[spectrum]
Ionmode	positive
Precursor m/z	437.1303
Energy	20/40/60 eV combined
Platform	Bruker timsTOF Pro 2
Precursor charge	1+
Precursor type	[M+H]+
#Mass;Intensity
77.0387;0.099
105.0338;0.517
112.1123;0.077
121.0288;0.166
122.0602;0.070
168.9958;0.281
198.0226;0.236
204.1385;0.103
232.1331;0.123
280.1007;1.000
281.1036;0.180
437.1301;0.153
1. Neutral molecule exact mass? 436.1224
2. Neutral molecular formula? C21H25ClN2O4S
3. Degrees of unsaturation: 10
4. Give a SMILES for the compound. COc1ccc(Cl)cc1NC(=O)c1cccc(S(=O)(=O)N(C)C2CCCCC2)c1
5. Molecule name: N-(5-chloro-2-methoxyphenyl)-3-[cyclohexyl(methyl)sulfamoyl]benzamide
